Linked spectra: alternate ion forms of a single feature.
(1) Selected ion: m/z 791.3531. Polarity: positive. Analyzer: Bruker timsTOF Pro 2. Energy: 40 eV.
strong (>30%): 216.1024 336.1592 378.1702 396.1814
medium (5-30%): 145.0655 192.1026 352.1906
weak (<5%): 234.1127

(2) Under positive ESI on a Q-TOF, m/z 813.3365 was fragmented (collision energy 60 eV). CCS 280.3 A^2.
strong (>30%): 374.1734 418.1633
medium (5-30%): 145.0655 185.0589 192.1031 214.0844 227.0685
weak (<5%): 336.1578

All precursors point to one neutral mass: 395.1729 from 791.3531 as [2M+H]+, 395.1736 from 813.3365 as [2M+Na]+.
{"formula": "C23H25NO5", "fragments": "from the [2M+Na]+ precursor, 418.1633 C23H25NNaO5+; 374.1734 C22H25NNaO3+; 227.0685 C12H12NaO3+; 214.0844 C11H13NNaO2+; 185.0589 C12H9O2+", "smiles": "O(C)c1cc2c(cc1OC)CCN(C(=O)c1ccc3c(c1)CCC3)C2CC(=O)O"}
